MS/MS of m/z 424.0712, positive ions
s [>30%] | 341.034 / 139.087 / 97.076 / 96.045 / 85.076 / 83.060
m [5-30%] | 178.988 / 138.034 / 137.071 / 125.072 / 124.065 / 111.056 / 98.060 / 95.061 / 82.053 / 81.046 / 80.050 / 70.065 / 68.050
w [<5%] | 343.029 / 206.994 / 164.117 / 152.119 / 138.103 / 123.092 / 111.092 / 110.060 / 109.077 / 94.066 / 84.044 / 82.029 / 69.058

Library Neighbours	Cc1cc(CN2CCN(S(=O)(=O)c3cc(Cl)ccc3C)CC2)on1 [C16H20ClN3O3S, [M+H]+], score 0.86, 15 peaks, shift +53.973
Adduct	[M+H]+
Formula	C16H17ClF3N3O3S
Rdbe	8
Groups	tertiary amine, sulfonamide, benzene ring, piperazine, trifluoromethyl, aryl chloride
Smiles	N1(S(=O)(=O)c2ccc(Cl)c(C(F)(F)F)c2)CCN(Cc2cc(C)no2)CC1
Instrument	Bruker timsTOF Pro 2
Collision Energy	60 eV
Ccs	196.1
